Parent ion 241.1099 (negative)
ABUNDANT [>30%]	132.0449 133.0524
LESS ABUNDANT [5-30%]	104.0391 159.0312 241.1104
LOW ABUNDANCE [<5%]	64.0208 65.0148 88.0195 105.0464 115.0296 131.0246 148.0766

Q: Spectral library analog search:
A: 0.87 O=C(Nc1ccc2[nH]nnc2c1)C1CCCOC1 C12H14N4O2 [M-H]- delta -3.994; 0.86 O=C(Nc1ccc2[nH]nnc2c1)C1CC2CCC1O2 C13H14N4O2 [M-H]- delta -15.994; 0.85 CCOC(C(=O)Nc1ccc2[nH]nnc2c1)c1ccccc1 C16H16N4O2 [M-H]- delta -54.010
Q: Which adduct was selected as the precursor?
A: [M-H]-
Q: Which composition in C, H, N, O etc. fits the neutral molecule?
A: C13H14N4O
Q: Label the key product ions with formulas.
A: 159.0312 C7H3N4O-; 133.0524 C6H5N4-
Q: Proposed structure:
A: O=C(Nc1ccc2[nH]nnc2c1)C1C2CCCC21
Q: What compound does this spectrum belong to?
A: N-(1H-1,2,3-benzotriazol-5-yl)bicyclo[3.1.0]hexane-6-carboxamide
Q: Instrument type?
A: Bruker timsTOF Pro 2
Q: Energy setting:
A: 40 eV
Q: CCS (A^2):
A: 160.1
